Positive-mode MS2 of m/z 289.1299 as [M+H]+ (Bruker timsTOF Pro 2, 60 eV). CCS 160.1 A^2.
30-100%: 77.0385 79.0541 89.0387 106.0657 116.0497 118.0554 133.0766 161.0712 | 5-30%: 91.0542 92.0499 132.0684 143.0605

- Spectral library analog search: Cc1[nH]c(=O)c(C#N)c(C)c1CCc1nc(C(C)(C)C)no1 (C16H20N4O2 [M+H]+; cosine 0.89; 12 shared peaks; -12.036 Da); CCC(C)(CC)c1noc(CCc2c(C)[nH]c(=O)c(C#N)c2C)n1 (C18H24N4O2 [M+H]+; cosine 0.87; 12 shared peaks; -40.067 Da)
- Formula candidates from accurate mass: C14H16N4O3 (+1.3 ppm), C10H21FO8 (+2.0 ppm), C14H24O2S2 (+3.0 ppm), C12H21N2O4P (-4.4 ppm), C14H16F4N2 (-8.1 ppm); 29 CHNOPSFCl formulas within 10 ppm
- Composition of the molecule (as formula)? C14H16N4O3
- Fragment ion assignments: 161.0712 C9H9N2O+; 133.0766 C8H9N2+; 116.0497 C8H6N+
- Canonical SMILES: COCc1noc(CCc2c(C)[nH]c(=O)c(C#N)c2C)n1
